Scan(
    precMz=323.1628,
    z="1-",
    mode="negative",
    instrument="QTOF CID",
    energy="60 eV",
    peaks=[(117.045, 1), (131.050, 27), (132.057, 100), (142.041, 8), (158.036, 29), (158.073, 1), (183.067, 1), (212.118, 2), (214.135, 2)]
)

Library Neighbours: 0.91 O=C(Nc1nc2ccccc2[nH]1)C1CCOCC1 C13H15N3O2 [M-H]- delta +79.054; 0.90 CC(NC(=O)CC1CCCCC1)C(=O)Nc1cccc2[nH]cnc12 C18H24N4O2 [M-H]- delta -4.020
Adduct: [M-H]-
Candidate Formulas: C17H20N6O (+0.7 ppm), C16H30ClFOS (+3.3 ppm), C12H20F4N6 (+4.7 ppm), C16H25ClN4O (-5.0 ppm), C10H25N6O4P (+8.0 ppm); 33 CHNOPSFCl formulas within 10 ppm
Formula: C17H20N6O
Smiles: O=C(Cn1ccnn1)Nc1nc2ccccc2n1C1CCCCC1
